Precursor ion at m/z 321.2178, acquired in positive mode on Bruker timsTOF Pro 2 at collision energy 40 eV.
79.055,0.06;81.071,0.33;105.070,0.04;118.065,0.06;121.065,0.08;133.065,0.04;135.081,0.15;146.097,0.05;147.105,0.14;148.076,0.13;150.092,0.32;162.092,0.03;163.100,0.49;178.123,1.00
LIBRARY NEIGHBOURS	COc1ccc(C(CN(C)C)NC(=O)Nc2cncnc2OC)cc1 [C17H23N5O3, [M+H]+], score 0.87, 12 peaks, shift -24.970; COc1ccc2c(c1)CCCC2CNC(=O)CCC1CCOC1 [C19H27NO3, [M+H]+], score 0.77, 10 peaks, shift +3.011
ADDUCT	[M+H]+
CANDIDATE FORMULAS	C18H28N2O3 (+1.7 ppm), C11H25FN8O2 (+6.5 ppm), C15H32N2O3S (-8.9 ppm), C16H27F3N2O (+9.3 ppm); 15 CHNOPSFCl formulas within 10 ppm
FORMULA	C18H28N2O3
FRAGMENTS	178.123 C11H16NO+, 163.100 C10H13NO+, 150.092 C9H12NO+, 148.076 C9H10NO+, 147.105 C10H13N+, 135.081 C9H11O+, 121.065 C8H9O+, 81.071 C6H9+
SMILES	c1(OC)ccc(C(CN(C)C)NC(=O)C2CCC(O)CC2)cc1
